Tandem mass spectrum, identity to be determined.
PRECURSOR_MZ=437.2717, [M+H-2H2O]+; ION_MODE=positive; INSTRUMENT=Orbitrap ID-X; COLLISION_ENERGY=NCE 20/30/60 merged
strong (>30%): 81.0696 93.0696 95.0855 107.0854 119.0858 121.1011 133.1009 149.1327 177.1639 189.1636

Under [M+H-2H2O]+, neutral M equals 437.2717 + 35.0139 = 472.2856 Da.
56 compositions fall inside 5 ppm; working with C25H44O6S (-0.7 ppm; RDBE 4).
Product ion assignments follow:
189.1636 C14H21+, loss of C11H20O4S
107.0854 C8H11+, loss of C17H30O4S
95.0855 C7H11+, loss of C18H30O4S
93.0696 C7H9+, loss of C18H32O4S
81.0696 C6H9+, loss of C19H32O4S
Annotation: CCC1C(O)C2C3CCC(C(C)CCOS(=O)(=O)O)C3(C)CCC2C2(C)CCC(O)CC12, C25H44O6S
Stereo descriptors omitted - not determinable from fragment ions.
